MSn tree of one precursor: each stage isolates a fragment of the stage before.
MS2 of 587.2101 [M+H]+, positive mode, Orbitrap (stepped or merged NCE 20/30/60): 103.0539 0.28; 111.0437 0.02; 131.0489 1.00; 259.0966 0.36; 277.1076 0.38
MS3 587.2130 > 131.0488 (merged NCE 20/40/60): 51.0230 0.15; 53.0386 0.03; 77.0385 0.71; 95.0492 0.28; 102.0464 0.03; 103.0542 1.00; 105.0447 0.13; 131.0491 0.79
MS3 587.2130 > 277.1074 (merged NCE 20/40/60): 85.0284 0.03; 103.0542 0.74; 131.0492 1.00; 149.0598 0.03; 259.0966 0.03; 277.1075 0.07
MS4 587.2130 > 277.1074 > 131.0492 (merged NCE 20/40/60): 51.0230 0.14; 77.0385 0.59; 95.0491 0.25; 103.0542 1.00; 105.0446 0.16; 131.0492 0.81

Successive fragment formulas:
C30H35O12+ -(C21H28O11)-> C9H7O+
C30H35O12+ -(C15H18O7)-> C15H17O5+ -(C6H10O4)-> C9H7O+
Formula	C30H34O12
Class	Phenylpropanoids and polyketides > Cinnamic acids and derivatives > Cinnamic acid esters
Smiles	C1(COC2OC(C)C(O)C(O)C2OC(=O)C=Cc2ccccc2)OC(OC(=O)C=Cc2ccccc2)C(O)C(O)C1O
